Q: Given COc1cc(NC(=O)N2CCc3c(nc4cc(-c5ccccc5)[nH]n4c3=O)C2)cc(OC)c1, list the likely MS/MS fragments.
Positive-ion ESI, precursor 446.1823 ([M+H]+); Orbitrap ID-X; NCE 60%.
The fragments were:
80.0491 21
97.0756 61
195.0913 33
222.1024 100 C14H12N3+
238.0974 76 C14H12N3O+
250.0974 45 C15H12N3O+
265.1083 56 C15H13N4O+
275.0659 37
